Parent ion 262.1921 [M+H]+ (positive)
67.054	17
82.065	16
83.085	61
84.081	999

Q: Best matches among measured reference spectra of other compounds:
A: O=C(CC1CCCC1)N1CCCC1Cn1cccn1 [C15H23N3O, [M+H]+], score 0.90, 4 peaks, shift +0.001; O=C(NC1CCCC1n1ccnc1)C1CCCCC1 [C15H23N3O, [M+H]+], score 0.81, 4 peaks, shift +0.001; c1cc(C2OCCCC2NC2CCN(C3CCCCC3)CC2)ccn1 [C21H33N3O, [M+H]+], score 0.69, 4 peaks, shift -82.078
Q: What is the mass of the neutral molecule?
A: 261.1841
Q: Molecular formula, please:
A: C15H23N3O
Q: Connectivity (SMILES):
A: O=C(CC1CCCC1)N1CCCC(n2cccn2)C1
Q: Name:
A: 2-cyclopentyl-1-[3-(1H-pyrazol-1-yl)piperidin-1-yl]ethan-1-one
Q: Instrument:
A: Bruker timsTOF Pro 2
Q: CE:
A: 60 eV
Q: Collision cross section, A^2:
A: 159.7
